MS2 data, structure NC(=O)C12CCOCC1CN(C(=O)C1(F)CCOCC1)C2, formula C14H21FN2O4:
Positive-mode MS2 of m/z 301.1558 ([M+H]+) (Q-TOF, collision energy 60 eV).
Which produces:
73.0448 100 C4H6F+
79.0543 50 C6H7+
94.0654 54 C6H8N+
108.0806 34 C7H10N+
126.0917 40 C7H12NO+
162.0918 30
164.1070 40
176.1077 75 C8H15FNO2+
CCS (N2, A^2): 162.0
